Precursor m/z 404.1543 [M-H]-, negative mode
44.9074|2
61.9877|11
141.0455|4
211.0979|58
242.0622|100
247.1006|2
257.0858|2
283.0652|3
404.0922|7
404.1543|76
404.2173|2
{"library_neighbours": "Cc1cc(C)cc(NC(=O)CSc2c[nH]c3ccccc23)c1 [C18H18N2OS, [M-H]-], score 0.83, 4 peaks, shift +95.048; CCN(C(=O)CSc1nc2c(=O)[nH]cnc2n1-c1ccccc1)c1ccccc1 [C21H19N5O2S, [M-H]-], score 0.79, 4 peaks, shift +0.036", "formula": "C22H23N5OS", "precursor_ion": "C22H22N5OS-", "fragments": "283.0652 C14H11N4OS-; 211.0979 C12H11N4-", "smiles": "CCn1c(SCC(=O)NCCc2ccccc2)nnc1-c1c[nH]c2ccccc12", "instrument": "Orbitrap ID-X", "collision_energy": "NCE 20%"}
